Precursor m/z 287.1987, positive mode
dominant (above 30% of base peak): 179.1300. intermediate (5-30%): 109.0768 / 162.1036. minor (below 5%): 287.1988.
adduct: [M+H]+
candidate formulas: C12H23FN6O (-1.1 ppm), C15H22N6 (+2.9 ppm), C9H24F2N6O2 (-5.1 ppm); 9 CHNOPSFCl formulas within 10 ppm
formula: C15H22N6
fragments: 179.1300 C9H15N4+; 162.1036 C9H12N3+; 109.0768 C6H9N2+
smiles: CC(NC1CCCN(c2cccnn2)C1)c1ccnn1C
name: N-[1-(1-methyl-1H-pyrazol-5-yl)ethyl]-1-(pyridazin-3-yl)piperidin-3-amine
instrument: Bruker timsTOF Pro 2
collision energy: 20 eV
ccs: 164.0
